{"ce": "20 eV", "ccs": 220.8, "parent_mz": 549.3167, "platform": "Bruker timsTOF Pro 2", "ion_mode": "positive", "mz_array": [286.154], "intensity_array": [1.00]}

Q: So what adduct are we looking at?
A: [2M+Na]+
Q: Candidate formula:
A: C14H21N3O2
Q: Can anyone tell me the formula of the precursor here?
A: C28H42N6NaO4+
